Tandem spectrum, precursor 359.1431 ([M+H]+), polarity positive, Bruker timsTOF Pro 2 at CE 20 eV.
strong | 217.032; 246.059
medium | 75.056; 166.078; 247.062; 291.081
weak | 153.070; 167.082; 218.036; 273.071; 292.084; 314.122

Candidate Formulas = C19H22N2O3S (+2.0 ppm), C9H20F6N6S (-4.5 ppm), C16H24Cl2N4O (+8.7 ppm); 91 CHNOPSFCl formulas within 10 ppm
Formula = C19H22N2O3S
Smiles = NC(=O)CN(C1CCCC1)S(=O)(=O)c1ccccc1-c1ccccc1
